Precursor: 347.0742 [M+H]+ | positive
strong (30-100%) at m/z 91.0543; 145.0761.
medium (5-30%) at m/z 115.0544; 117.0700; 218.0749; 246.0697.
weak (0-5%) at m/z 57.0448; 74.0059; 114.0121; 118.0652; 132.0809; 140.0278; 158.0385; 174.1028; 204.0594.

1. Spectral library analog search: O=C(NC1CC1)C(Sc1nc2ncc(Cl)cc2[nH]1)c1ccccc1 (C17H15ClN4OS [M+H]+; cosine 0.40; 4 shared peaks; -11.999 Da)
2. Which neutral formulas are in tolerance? C14H14N6OS2 (-0.4 ppm), C16H17F3OS2 (-1.1 ppm), C11H18ClF2N2O4P (+2.4 ppm), C18H13ClF2N2O (-4.4 ppm); 58 CHNOPSFCl formulas within 5 ppm
3. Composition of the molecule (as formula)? C14H14N6OS2
4. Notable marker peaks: 91.0543 = benzyl/tropylium
5. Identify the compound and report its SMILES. Cn1c(Cc2ccccc2)nnc1SCC(=O)Nc1nncs1
6. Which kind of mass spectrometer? Orbitrap ID-X
7. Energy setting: NCE 60%
